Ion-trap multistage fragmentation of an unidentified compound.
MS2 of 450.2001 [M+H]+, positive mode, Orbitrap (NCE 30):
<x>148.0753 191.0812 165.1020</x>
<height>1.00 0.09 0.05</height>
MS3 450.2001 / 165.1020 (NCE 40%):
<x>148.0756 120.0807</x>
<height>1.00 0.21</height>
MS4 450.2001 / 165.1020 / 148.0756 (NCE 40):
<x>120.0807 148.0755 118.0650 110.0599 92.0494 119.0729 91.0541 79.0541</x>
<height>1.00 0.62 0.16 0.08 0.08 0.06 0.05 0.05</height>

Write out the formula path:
C23H27F3N3O3+, minus C14H14F3NO2 gives C9H13N2O+, minus H3N gives C9H10NO+
Give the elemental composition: C23H26F3N3O3
Structure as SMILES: C1COCCC1C(NC(=O)NCc1cc2c([nH]c1=O)CCC2)c1cccc(C(F)(F)F)c1
